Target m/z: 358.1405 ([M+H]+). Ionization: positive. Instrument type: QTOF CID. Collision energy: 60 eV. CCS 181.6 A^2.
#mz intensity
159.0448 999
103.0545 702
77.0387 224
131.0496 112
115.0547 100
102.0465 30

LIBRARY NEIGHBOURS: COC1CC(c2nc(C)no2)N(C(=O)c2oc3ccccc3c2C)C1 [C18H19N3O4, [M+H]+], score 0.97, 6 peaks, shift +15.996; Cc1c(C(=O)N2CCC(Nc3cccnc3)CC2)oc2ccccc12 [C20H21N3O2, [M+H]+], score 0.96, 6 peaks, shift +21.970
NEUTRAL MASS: 357.1325
FORMULA: C18H19N3O5
PRECURSOR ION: C18H20N3O5+
SMILES: COCc1nc(C2COCCN2C(=O)c2oc3ccccc3c2C)no1
